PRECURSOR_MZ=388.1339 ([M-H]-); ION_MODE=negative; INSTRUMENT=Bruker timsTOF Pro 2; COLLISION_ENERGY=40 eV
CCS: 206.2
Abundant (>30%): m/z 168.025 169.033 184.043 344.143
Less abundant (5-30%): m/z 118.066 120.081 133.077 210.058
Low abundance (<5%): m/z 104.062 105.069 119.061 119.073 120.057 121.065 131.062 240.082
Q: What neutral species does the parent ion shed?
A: CO2 (carbon dioxide) to 344.143
Q: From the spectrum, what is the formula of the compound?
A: C19H23N3O4S
Q: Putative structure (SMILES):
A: Cc1ccc(S(=O)(=O)N2CCN(Cc3ncccc3C(=O)O)CC2)cc1C
Q: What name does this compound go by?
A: 2-{[4-(3,4-dimethylbenzenesulfonyl)piperazin-1-yl]methyl}pyridine-3-carboxylic acid
